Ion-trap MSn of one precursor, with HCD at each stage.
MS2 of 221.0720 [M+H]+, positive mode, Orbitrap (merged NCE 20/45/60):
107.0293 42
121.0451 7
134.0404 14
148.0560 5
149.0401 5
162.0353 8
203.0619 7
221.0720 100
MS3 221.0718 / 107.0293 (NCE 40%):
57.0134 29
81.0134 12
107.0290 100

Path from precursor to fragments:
C11H10FN2O2+, minus C4H6N2O2 gives C7H4F+
Q: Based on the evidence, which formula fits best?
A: C11H9FN2O2
Q: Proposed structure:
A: c1(F)ccc(C(=O)O)c(-c2cncn2C)c1
